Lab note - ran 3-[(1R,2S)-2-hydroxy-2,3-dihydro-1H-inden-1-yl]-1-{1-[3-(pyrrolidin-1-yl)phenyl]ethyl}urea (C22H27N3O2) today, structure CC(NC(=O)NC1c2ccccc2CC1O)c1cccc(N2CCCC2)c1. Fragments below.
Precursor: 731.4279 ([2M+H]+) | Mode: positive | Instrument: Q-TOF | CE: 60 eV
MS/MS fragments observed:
high at m/z 133.0653,174.1295,217.1341,234.1598.
mid at m/z 105.0713,174.1501.
